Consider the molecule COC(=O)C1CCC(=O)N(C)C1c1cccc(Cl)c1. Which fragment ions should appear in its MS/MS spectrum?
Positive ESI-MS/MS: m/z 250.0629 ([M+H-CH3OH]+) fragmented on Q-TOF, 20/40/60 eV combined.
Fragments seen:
114.047 24 C9H6+
127.055 53 C10H7+
128.063 83 C10H8+
149.016 48 C9H6Cl+
163.031 13 C10H8Cl+
177.010 100 C10H6ClO+
191.027 44 C11H8ClO+
219.022 77 C12H8ClO2+
